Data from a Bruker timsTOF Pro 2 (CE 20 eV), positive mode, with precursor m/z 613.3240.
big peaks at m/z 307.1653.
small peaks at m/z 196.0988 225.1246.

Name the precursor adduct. [2M+H]+
What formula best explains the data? C16H22N2O4
Please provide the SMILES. O=C1CCCCC(CC(=O)N2CCOC(c3ccco3)C2)N1
